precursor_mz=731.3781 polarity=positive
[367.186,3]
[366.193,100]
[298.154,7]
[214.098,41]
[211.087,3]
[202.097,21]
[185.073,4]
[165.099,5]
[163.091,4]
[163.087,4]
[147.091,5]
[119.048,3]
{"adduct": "[2M+H]+", "formula": "C20H23N5O2", "fragments": "366.193 C20H24N5O2+; 214.098 C12H12N3O+; 202.097 C11H12N3O+", "groups": "amide; benzene ring; imidazole; pyrazole", "smiles": "O=C(NCC1CCCOC1c1cn[nH]c1)c1cccc(Cn2ccnc2)c1", "instrument": "Bruker timsTOF Pro 2", "collision_energy": "20/40/60 eV combined", "ccs": "262.8"}
